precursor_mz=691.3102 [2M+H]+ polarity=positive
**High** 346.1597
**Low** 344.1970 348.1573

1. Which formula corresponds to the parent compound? C18H23N3O2S
2. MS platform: Bruker timsTOF Pro 2
3. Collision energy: 20 eV
4. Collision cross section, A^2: 262.4
